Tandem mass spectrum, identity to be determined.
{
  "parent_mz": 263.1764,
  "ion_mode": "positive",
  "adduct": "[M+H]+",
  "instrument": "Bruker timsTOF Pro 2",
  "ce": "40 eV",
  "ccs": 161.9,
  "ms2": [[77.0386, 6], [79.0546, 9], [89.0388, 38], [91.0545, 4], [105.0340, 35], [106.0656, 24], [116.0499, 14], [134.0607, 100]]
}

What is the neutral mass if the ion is [M+H]+? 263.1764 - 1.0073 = 262.1691 Da.
A 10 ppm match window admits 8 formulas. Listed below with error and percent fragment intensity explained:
C8H22N8S +1.2 ppm, 4%
C15H22N2O2 +3.8 ppm, 100%
C8H19FN8O +9.7 ppm, 4%
Fragment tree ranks C15H22N2O2 first (+3.8 ppm, RDBE 6).
Observed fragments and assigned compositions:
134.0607 C8H8NO+, loss of C7H15NO
116.0499 C8H6N+, loss of C7H17NO2
106.0656 C7H8N+, loss of C8H15NO2
105.0340 C7H5O+, loss of C8H18N2O; benzoyl
89.0388 C7H5+, loss of C8H18N2O2
79.0546 C6H7+, loss of C9H16N2O2
77.0386 C6H5+, loss of C9H18N2O2; phenyl
ID: CCOC1CCCN(C(=O)c2ccc(CN)cc2)C1  FORMULA: C15H22N2O2
